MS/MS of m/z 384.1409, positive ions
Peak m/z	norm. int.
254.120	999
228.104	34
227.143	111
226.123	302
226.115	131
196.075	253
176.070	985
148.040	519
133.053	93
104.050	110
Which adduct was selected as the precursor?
[M+H]+
Which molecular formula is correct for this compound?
C22H19F2NO3
Structure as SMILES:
CCOc1ccccc1NC(=O)C(Oc1ccc(F)cc1F)c1ccccc1
Which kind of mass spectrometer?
Bruker timsTOF Pro 2
CE:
20/40/60 eV combined
Collision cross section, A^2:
205.0
